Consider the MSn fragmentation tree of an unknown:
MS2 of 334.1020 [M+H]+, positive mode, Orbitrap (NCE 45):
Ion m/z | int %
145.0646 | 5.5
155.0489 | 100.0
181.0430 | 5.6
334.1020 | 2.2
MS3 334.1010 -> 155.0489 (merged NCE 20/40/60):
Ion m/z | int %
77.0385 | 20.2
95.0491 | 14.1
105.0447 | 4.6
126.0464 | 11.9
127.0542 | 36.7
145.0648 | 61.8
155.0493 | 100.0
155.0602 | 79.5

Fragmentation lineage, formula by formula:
C19H16N3OS+ -(C8H9N3S)-> C11H7O+
1. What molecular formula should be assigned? C19H15N3OS
2. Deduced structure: c1(C(=O)Nc2nc3nc(C)cc(C)c3s2)ccc2ccccc2c1
